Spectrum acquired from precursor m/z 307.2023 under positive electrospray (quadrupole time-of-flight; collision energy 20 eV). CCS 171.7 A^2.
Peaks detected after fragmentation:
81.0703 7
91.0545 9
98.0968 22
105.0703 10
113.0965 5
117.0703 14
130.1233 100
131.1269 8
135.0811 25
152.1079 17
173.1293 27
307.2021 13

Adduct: [M+H]+
Formula: C17H26N2O3
Rdbe: 6
Smiles: COC1CCCCC1NC(=O)NC(CCO)c1ccccc1
Name: 1-[(1R)-3-hydroxy-1-phenylpropyl]-3-(2-methoxycyclohexyl)urea
